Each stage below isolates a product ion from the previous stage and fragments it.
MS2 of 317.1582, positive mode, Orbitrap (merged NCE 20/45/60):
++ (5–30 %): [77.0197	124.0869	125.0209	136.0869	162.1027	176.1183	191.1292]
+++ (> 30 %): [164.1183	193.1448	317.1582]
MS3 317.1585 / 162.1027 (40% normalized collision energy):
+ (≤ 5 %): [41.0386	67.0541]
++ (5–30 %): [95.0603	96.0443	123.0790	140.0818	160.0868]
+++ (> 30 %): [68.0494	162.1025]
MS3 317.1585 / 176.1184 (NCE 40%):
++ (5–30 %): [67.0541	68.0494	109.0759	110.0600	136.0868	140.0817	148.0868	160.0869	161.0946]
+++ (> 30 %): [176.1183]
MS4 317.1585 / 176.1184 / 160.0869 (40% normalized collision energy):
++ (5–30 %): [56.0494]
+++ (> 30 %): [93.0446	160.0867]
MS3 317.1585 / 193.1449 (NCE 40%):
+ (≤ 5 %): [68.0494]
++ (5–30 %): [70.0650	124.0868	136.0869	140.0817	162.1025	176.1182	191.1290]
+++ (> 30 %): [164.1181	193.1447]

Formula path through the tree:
C14H20F3N4O+, minus C5H8F3NO gives C9H12N3+
C14H20F3N4O+, minus C4H6F3NO gives C10H14N3+, minus CH4 gives C9H10N3+
C14H20F3N4O+, minus C4H3F3O gives C10H17N4+
Adduct: [M+H]+. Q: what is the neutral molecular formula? C14H19F3N4O. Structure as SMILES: n1c(C2CCCN(C(=O)CCC(F)(F)F)C2)n[nH]c1C1CC1.
